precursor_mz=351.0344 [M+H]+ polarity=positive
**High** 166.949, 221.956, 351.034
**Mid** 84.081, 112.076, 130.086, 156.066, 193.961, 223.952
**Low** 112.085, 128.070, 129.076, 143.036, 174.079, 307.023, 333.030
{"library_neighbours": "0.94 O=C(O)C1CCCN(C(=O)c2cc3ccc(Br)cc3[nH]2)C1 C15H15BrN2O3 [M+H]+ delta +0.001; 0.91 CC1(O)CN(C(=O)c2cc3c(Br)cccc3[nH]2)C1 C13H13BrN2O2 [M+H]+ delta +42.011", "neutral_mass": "350.0266", "formula": "C15H15BrN2O3", "smiles": "CC1(C(=O)O)CCN(C(=O)c2cc3ccc(Br)cc3[nH]2)C1", "instrument": "Bruker timsTOF Pro 2", "collision_energy": "20/40/60 eV combined", "ccs": "173.8"}
